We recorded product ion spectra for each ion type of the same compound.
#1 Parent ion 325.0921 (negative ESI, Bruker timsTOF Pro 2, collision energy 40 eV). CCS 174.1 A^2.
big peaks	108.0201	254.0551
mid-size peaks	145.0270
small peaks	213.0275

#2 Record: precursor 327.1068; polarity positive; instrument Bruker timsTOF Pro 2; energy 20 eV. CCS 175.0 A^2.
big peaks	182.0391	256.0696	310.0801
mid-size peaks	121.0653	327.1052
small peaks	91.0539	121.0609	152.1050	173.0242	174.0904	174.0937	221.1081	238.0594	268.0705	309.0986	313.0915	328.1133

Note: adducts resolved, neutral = 326.0994 from 325.0921 as [M-H]-; 326.0995 from 327.1068 as [M+H]+.
formula	C14H13F3N4O2
fragments	from the [M+H]+ precursor, 310.0801 C14H11F3N3O2+; 256.0696 C11H9F3N3O+
smiles	NC(=O)CCn1ccc(NC(=O)c2ccc(C(F)(F)F)cc2)n1
